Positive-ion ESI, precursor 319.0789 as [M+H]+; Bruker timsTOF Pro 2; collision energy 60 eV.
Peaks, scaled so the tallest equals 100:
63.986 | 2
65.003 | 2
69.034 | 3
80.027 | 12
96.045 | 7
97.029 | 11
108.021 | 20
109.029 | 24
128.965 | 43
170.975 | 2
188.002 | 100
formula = C12H18N2O4S2
groups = amide, sulfonamide, thioether, furan
smiles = CCC1CN(C(=O)c2cc(S(N)(=O)=O)oc2C)CCS1
